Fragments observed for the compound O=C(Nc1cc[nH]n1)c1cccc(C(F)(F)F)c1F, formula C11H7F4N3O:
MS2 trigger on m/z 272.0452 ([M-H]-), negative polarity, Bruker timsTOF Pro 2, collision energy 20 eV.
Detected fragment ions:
272.046 (502, C11H6F4N3O-), 252.040 (160, C11H5F3N3O-), 163.017 (164, C7H3F4-), 108.021 (999, C4H2N3O-)
CCS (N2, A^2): 150.5
